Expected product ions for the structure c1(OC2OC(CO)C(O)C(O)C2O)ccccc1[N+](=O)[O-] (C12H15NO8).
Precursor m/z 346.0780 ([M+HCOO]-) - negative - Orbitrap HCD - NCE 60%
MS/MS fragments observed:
strong (>30%): 44.9978 [CHO2-] 138.0193 [C6H4NO3-]
medium (5-30%): 45.9931 [NO2-] 108.0213 [C6H4O2-]
weak (<5%): 59.0134 [C2H3O2-] 122.0244 [C6H4NO2-]
